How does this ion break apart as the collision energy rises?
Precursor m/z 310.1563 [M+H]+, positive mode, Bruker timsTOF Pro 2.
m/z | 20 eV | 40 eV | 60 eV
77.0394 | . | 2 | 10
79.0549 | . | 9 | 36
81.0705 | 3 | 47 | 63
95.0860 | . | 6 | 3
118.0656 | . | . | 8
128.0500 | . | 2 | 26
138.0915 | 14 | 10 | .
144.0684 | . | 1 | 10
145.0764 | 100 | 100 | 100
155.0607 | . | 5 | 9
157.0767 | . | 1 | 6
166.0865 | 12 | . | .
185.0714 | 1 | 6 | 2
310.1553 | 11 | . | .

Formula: C18H19N3O2
Smiles: O=C(CNC(=O)C1CC=CCC1)Nc1cccc2cccnc12
Name: 2-[(cyclohex-3-en-1-yl)formamido]-N-(quinolin-8-yl)acetamide
